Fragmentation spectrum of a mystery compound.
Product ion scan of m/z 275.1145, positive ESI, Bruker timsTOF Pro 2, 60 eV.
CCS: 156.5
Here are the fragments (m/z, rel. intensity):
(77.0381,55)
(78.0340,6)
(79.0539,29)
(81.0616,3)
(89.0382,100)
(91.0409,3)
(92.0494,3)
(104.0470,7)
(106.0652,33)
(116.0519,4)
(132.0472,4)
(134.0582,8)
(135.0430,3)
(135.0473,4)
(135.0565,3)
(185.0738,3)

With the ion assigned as [M+H]+, the free molecule has mass 275.1145 - 1.0073 = 274.1072.
Even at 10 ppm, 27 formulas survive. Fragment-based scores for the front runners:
C10H15FN4O4 -1.9 ppm, 99%
C13H14N4O3 +2.3 ppm, 97%
C10H18N4O3S -10.0 ppm, 96%
Fragment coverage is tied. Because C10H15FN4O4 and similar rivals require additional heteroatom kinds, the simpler C13H14N4O3 is chosen (+2.3 ppm; RDBE 9).
Observed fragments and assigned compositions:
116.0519 C8H6N+, loss of C5H9N3O3
106.0652 C7H8N+, loss of C6H7N3O3
89.0382 C7H5+, loss of C6H10N4O3
79.0539 C6H7+, loss of C7H8N4O3
77.0381 C6H5+, loss of C7H10N4O3; phenyl
Annotation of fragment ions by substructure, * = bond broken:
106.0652 *NCc1cccc(*)c1
89.0382 *Cc1cccc(*)c1
79.0539 *c1cccc(*)c1
77.0381 *c1cccc(*)c1
Match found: C13H14N4O3 / Cc1cc(NC(=O)NCc2cccc(C(N)=O)c2)no1
